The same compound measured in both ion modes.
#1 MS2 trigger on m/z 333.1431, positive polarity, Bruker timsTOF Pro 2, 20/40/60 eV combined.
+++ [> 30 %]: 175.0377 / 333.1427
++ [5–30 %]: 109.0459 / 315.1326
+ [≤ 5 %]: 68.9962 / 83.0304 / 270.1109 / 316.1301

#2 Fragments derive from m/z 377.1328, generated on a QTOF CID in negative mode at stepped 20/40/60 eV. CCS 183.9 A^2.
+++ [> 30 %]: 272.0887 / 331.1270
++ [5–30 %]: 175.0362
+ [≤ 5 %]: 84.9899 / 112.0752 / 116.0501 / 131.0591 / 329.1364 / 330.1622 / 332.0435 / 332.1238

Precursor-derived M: 332.1358 from 333.1431 as [M+H]+, 332.1346 from 377.1328 as [M+HCOO]-.
Q: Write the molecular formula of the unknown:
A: C15H19F3N2O3
Q: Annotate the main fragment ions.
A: from the [M+HCOO]- precursor, 331.1270 C15H18F3N2O3-; 116.0501 C8H6N-; 84.9899 CF3O-
Q: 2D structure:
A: NC(=O)CC1(O)CCCN(Cc2ccc(OC(F)(F)F)cc2)C1
